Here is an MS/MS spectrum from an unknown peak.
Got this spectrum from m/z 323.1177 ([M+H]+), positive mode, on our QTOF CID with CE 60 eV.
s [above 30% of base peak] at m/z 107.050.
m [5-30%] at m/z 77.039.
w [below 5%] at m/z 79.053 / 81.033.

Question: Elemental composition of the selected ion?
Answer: C14H19N4O3S+
Question: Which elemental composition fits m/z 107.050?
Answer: C7H7O+
Question: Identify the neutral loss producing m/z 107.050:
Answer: C7H12N4O2S
Question: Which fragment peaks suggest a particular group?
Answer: 107.050 = hydroxybenzyl, 77.039 = phenyl
Question: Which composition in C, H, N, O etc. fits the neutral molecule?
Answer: C14H18N4O3S
Question: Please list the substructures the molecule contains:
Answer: amide, thioether, benzene ring
Question: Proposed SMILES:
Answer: CC(C)Oc1ccc(CNC(=O)CSc2n[nH]c(=O)[nH]2)cc1
Question: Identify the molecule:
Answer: 2-[(5-oxo-4,5-dihydro-1H-1,2,4-triazol-3-yl)sulfanyl]-N-{[4-(propan-2-yloxy)phenyl]methyl}acetamide
